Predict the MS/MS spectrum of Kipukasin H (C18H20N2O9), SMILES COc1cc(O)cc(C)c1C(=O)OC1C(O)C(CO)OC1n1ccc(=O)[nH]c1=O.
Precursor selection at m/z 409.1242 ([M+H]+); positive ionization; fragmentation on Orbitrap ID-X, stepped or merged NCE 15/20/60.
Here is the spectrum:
tall (30-100%):
297.0973	165.0548
medium (5-30%):
122.0361
short (0-5%):
249.0760	150.0313	107.0489
